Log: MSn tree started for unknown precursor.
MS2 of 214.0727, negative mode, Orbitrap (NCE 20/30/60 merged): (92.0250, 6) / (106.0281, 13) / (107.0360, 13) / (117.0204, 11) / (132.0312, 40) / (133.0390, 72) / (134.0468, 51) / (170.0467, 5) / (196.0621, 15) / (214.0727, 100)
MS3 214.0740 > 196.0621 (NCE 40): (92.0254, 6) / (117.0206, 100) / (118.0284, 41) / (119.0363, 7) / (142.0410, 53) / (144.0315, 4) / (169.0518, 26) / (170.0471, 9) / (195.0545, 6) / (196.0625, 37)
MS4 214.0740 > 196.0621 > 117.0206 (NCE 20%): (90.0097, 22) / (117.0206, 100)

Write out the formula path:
C10H8N5O- -(H2O)-> C10H6N5- -(C5H5N)-> C5HN4-
ADDUCT: [M-H]-
FORMULA: C10H9N5O
CLASS: Imidazopyrimidines / Purines and purine derivatives
NP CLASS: Alkaloids > Pseudoalkaloids > Purine alkaloids
NAME: kinetin
SMILES: c1coc(CNc2ncnc3nc[nH]c23)c1
